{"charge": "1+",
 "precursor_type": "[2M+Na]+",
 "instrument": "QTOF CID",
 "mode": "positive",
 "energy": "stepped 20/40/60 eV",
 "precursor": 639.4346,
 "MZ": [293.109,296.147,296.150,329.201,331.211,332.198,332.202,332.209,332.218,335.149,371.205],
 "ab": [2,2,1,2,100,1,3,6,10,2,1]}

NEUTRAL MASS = 308.2212
FORMULA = C16H28N4O2
PRECURSOR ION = C32H56N8NaO4+
FRAGMENTS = 331.211 C16H28N4NaO2+
